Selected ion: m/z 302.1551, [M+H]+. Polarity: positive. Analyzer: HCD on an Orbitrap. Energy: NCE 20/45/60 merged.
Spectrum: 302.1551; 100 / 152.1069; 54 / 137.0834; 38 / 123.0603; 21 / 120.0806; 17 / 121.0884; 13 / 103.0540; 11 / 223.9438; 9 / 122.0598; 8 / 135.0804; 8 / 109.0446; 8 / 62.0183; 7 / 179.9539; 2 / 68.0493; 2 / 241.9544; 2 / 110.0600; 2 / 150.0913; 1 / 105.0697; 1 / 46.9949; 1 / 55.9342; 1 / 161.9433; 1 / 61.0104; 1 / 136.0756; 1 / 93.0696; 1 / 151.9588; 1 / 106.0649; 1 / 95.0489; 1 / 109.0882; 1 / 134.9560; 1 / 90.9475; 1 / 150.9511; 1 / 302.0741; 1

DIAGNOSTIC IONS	109.0446 = fluorobenzyl
FORMULA	C18H20FNO2
RDBE	9
SMILES	COc1c(C)cc(NC(=O)CCc2ccccc2F)cc1C
